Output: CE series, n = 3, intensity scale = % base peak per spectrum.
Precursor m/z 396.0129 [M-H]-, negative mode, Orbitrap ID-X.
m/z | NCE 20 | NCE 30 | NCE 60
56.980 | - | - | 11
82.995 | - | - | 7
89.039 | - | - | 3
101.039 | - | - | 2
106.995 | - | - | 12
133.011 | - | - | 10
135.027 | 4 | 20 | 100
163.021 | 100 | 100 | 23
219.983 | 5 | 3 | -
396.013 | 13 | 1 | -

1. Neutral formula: C17H16ClNO4S2
2. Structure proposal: COc1ccc(S(=O)(=O)NCC(c2ccco2)c2cccs2)cc1Cl
